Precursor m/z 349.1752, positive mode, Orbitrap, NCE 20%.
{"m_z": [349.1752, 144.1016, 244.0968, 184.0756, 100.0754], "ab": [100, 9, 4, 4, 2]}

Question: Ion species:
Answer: [M+H]+
Question: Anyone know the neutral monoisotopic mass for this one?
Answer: 348.1685
Question: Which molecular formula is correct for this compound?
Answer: C18H24N2O5
Question: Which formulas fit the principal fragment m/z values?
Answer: 244.0968 C14H14NO3+, 184.0756 C12H10NO+, 144.1016 C7H14NO2+
Question: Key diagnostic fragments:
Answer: 100.0754 = methylene-morpholinium
Question: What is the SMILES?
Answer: COC(=O)Cc1c[nH]c2ccc(OCC(O)CN3CCOCC3)cc12
Question: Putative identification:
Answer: methyl {5-[2-hydroxy-3-(4-morpholinyl)propoxy]-1H-indol-3-yl}acetate
